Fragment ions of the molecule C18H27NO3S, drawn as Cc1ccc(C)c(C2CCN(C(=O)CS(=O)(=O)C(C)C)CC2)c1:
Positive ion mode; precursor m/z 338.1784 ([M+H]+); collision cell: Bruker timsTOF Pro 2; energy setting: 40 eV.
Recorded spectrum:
232.170 100 C15H22NO+
216.139 50 C14H18NO+
190.160 70 C13H20N+
174.128 73 C12H16N+
173.133 40 C13H17+
157.101 57 C12H13+
146.109 36 C11H14+
145.101 38 C11H13+
143.086 47 C11H11+
131.086 78 C10H11+
119.086 41 C9H11+
84.081 78 C5H10N+
CCS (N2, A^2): 186.4
